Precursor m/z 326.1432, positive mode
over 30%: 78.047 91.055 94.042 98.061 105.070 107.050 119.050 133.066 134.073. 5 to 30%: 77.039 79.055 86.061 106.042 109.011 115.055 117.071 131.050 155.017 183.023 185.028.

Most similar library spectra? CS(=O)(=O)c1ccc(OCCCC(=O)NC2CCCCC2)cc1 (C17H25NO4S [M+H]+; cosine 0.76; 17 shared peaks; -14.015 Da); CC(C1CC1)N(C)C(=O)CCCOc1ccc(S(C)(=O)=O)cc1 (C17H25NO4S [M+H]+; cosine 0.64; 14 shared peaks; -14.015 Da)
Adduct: [M+H]+
Formula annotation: C16H23NO4S
Annotate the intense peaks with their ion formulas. 133.066 C9H9O+, 119.050 C8H7O+, 98.061 C5H8NO+, 94.042 C6H6O+, 91.055 C7H7+
Annotation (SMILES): CC1(C)CCN1C(=O)CCCOc1ccc(S(C)(=O)=O)cc1
Instrument: Bruker timsTOF Pro 2
Energy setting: 60 eV
